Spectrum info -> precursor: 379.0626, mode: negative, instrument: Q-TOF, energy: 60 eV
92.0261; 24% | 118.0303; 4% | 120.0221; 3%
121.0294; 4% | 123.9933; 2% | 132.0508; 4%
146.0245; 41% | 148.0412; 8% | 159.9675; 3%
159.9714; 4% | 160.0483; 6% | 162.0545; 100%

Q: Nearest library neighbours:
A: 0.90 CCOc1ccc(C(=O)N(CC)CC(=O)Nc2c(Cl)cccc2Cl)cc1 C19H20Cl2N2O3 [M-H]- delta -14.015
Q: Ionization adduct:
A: [M-H]-
Q: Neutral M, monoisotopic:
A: 380.0694
Q: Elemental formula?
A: C18H18Cl2N2O3
Q: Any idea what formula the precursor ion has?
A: C18H17Cl2N2O3-
Q: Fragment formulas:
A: 162.0545 C9H8NO2-; 148.0412 C8H6NO2-; 146.0245 C8H4NO2-
Q: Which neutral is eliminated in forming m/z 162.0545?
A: C9H9Cl2NO
Q: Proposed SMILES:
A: CCOc1ccc(C(=O)N(C)CC(=O)Nc2c(Cl)cccc2Cl)cc1
